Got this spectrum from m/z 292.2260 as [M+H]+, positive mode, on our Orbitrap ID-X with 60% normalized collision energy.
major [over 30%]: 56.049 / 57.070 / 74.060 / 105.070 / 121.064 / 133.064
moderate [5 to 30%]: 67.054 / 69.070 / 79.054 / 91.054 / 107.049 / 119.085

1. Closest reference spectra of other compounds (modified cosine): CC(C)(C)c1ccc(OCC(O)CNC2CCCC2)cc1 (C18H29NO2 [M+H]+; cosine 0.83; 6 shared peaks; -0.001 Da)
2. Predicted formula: C18H29NO2
3. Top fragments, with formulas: 133.064 C9H9O+, 121.064 C8H9O+, 107.049 C7H7O+, 105.070 C8H9+, 74.060 C3H8NO+, 69.070 C5H9+, 57.070 C4H9+, 56.049 C3H6N+
4. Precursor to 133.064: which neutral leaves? C9H21NO
5. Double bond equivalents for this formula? 5
6. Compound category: Benzenoids / Phenol ethers
7. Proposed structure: N(CC(O)COc1ccccc1C1CCCC1)C(C)(C)C
8. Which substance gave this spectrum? penbutolol
